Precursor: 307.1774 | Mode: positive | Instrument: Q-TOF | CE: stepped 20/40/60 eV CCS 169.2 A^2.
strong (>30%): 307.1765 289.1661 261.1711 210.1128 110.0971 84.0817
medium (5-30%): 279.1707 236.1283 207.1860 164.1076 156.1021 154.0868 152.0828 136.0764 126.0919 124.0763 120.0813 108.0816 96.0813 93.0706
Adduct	[M+H]+
Formula	C15H22N4O3
Smiles	C1CN(C(=O)c2nnn(CC)c2CC)C2CCCC12C(=O)O
